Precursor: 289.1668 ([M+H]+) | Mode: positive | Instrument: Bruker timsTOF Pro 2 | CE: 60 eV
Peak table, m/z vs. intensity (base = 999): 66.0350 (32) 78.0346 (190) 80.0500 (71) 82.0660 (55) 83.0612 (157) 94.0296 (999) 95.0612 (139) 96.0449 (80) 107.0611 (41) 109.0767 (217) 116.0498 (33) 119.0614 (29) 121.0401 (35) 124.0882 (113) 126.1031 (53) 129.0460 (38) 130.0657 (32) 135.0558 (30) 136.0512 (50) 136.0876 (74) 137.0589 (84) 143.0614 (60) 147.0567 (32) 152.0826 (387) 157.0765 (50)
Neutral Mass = 288.1586
Formula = C15H20N4O2
Precursor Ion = C15H21N4O2+
Fragments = 152.0826 C7H10N3O+, 109.0767 C6H9N2+, 94.0296 C5H4NO+
Groups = amide; pyridine; pyrazole
Smiles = Cc1nn(C)c(C)c1NC(=O)c1cccc(OC(C)C)n1
